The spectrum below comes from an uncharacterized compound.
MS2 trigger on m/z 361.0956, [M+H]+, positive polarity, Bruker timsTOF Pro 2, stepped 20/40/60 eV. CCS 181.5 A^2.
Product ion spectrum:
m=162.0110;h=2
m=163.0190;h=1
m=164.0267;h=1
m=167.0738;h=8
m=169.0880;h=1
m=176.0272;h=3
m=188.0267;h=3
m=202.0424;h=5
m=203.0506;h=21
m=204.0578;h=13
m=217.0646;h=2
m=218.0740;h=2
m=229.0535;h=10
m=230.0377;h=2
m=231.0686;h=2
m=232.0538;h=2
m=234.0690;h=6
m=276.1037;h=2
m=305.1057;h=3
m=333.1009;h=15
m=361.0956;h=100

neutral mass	360.0877
precursor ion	C18H18ClN2O4+
neutral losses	CO (carbon monoxide) to 333.1009
formula	C18H17ClN2O4
smiles	O=C(O)C1CN(C(=O)c2cc(C3CC3)nc3ccc(Cl)cc23)CCO1
